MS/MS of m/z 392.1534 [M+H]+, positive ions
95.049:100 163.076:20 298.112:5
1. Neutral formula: C20H25NO5S
2. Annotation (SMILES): CCCOc1ccc(C(=O)N(Cc2ccc(C)o2)C2CCS(=O)(=O)C2)cc1
3. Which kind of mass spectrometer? Bruker timsTOF Pro 2
4. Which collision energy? 20 eV
5. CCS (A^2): 197.7
